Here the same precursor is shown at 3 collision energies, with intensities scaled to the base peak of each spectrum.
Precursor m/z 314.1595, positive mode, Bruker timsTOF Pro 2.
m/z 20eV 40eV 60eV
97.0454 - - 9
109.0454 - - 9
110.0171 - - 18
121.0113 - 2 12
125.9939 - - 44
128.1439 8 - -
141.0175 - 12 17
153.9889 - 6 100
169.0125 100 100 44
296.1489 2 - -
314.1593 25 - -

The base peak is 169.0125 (C8H6FOS+) when the collision energy is low and 153.9889 (C7H3FOS+) when it is high.
Selected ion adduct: [M+H]+. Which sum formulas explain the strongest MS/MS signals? 169.0125 C8H6FOS+, 153.9889 C7H3FOS+, 141.0175 C7H6FS+, 125.9939 C6H3FS+. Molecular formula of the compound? C16H24FNO2S. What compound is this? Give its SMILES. CSc1cccc(F)c1C(=O)NC(CO)CCC(C)(C)C. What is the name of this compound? 2-fluoro-N-(1-hydroxy-5,5-dimethylhexan-2-yl)-6-(methylsulfanyl)benzamide.
